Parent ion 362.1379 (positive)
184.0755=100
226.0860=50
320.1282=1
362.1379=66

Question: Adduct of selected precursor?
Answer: [M+H]+
Question: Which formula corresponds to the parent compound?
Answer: C22H19NO4
Question: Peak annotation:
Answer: 226.0860 C14H12NO2+, 184.0755 C12H10NO+
Question: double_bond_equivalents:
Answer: 14
Question: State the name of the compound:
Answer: bisacodyl
Question: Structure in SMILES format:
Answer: CC(=O)Oc1ccc(C(c2ccc(OC(C)=O)cc2)c2ccccn2)cc1
Question: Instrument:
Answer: Orbitrap ID-X
Question: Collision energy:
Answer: NCE 20
